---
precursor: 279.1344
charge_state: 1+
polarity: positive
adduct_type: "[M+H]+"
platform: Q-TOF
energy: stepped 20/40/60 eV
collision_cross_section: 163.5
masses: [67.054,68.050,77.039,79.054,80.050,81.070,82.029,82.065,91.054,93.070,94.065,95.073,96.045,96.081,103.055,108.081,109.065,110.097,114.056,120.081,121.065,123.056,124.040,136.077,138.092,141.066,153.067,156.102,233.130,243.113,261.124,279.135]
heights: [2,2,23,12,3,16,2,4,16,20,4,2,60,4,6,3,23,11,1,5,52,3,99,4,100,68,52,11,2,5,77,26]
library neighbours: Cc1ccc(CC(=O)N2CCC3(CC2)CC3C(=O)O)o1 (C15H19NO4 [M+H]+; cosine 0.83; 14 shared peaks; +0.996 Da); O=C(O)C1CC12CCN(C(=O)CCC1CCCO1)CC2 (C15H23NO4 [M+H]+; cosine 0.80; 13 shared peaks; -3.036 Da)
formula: C14H18N2O4
groups: carboxylic acid, amide, piperidine
smiles: o1nc(CC(=O)N2CCC3(CC2)CC3C(=O)O)cc1C
